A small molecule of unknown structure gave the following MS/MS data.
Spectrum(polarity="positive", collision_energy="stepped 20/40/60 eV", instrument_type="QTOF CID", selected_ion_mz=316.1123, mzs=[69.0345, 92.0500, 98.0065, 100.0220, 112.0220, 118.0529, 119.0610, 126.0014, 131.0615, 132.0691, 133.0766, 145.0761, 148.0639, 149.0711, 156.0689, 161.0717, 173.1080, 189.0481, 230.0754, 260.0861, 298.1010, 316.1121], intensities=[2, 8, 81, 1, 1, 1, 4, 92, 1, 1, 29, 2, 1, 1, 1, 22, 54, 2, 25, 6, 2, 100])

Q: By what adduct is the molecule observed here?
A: [M+H]+
Q: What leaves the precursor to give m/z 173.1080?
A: C5H5NO2S
Q: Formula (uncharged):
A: C16H17N3O2S
Q: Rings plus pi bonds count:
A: 10
Q: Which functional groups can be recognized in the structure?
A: amide; lactam; benzene ring; thiazole
Q: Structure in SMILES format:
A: Cc1ncc(C(=O)N2CC(C)C(=O)N(C)c3ccccc32)s1
